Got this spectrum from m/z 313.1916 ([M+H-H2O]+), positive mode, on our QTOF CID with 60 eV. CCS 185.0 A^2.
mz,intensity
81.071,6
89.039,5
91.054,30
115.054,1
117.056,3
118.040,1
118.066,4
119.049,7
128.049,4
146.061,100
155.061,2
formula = C19H26N2O3
smiles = c12ccccc1CN(CC(=O)NCC(C)(O)C1CCCCC1)C2=O
